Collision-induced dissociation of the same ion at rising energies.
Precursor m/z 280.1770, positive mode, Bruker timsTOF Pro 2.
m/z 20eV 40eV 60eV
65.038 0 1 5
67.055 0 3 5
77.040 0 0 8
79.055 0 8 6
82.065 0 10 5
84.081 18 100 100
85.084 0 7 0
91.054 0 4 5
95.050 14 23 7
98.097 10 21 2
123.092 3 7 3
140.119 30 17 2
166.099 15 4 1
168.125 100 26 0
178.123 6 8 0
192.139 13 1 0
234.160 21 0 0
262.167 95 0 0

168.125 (C7H14N5+) dominates at low energy and 84.081 (C5H10N+) at high energy.
Adduct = [M+H]+
Fragments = 262.167 C13H20N5O+, 192.139 C12H18NO+, 168.125 C7H14N5+, 98.097 C6H12N+, 95.050 C6H7O+, 84.081 C5H10N+, 82.065 C5H8N+
Formula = C13H21N5O2
Smiles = O=C(CC1(O)CCC1)N1CCCCC1Cc1nn[nH]n1
